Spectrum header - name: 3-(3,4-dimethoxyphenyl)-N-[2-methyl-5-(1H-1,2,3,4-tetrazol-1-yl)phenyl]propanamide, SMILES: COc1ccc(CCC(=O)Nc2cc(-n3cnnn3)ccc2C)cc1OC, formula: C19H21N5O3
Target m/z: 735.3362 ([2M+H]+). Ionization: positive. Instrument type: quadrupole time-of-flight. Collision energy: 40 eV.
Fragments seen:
- major: 148.087; 151.076 [C9H11O2+]; 193.087 [C11H13O3+]
- moderate: 368.172 [C19H22N5O3+]
- minor: 162.100; 162.105
